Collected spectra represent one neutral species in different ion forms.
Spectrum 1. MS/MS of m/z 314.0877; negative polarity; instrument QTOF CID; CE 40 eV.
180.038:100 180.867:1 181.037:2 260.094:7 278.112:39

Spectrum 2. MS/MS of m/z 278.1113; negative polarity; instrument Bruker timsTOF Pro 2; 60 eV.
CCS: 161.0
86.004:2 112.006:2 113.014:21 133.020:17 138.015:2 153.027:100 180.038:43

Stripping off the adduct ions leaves 279.1183 from 314.0877 as [M+Cl]-; 279.1186 from 278.1113 as [M-H]-.
Formula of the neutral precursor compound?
C14H15F2N3O
Product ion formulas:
from the [M+Cl]- precursor, 278.112 C14H14F2N3O-; 180.038 C8H4F2N3-
Give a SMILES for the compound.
C1CC(O)C(CNc2cnc3cc(F)c(F)cc3n2)C1
